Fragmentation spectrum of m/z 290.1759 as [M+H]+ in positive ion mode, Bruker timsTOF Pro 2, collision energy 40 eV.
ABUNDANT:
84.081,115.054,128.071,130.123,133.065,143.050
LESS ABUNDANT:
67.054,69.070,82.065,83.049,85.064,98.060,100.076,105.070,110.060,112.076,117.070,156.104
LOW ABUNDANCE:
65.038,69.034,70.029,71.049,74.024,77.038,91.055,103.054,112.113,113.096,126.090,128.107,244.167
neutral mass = 289.1678
precursor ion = C17H24NO3+
formula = C17H23NO3
rdbe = 7
groups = amide; alcohol; benzene ring; pyrrolidine
name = 2-[3-(ethoxymethyl)pyrrolidine-1-carbonyl]-2,3-dihydro-1H-inden-2-ol
smiles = CCOCC1CCN(C(=O)C2(O)Cc3ccccc3C2)C1
